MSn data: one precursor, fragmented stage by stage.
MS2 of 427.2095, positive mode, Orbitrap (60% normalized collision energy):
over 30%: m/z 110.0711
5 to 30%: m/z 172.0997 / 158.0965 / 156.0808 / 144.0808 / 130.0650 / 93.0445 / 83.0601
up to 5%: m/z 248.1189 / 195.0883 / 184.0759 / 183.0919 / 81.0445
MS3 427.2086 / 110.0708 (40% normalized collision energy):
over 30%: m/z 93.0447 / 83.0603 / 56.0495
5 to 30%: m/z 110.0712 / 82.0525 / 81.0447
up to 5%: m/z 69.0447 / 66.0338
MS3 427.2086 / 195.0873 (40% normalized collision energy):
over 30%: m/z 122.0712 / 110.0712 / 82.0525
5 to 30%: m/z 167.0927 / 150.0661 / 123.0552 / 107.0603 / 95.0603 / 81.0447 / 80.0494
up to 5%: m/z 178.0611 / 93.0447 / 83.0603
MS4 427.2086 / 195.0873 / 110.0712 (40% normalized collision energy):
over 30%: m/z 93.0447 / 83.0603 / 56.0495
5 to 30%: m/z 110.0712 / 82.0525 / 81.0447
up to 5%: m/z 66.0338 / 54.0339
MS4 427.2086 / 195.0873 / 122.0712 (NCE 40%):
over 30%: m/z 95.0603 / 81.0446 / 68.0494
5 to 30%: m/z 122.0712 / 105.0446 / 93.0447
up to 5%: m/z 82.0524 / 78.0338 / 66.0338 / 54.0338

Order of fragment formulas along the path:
C21H27N6O4+, minus C16H19N3O4 gives C5H8N3+
C21H27N6O4+, minus C13H16N2O2 gives C8H11N4O2+, minus C3H3NO2 gives C5H8N3+
C21H27N6O4+, minus C13H16N2O2 gives C8H11N4O2+, minus C2H3NO2 gives C6H8N3+
{"adduct": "[M+H]+", "formula": "C21H26N6O4", "name": "His-[D-2-ME-Trp]-Ala", "smiles": "Cc1[nH]c2ccccc2c1CC(NC(=O)C(N)Cc1cnc[nH]1)C(=O)NC(C)C(=O)O"}
